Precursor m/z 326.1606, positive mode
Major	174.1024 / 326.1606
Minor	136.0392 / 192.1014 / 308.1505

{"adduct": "[M+H]+", "candidate_formulas": "C17H19N5O2 (-1.7 ppm), C9H21ClFN9O (-2.6 ppm), C12H22F3N5S (-4.5 ppm); 15 CHNOPSFCl formulas within 5 ppm", "formula": "C17H19N5O2", "precursor_ion": "C17H20N5O2+", "neutral_losses": "H2O (water) to 308.1505", "smiles": "CCn1c(CCNC(=O)c2ccc(OC)nc2)nc2cccnc21", "instrument": "Orbitrap ID-X", "collision_energy": "NCE 20"}
